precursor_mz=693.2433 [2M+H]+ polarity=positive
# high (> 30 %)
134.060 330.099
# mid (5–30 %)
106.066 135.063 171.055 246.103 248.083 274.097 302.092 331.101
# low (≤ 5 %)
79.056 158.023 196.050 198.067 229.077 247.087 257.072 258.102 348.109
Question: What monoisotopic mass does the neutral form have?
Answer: 346.1178
Question: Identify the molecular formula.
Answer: C18H14N6O2
Question: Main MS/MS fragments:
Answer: 330.099 C18H12N5O2+, 134.060 C8H8NO+, 106.066 C7H8N+
Question: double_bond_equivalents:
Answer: 15
Question: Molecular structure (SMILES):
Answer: NC(=O)c1cccc(Cn2nnc3c(cnn3-c3ccccc3)c2=O)c1
Question: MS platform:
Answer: Bruker timsTOF Pro 2
Question: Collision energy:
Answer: 60 eV
Question: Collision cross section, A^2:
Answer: 253.2
